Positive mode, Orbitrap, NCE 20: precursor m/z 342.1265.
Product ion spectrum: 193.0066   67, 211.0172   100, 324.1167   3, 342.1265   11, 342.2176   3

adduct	[M+H]+
formula	C18H19N3O2S
fragments	193.0066 C8H5N2O2S+
smiles	O=C(Nc1ccc(CCCC)cc1)c1cnc2scc(C)n2c1=O
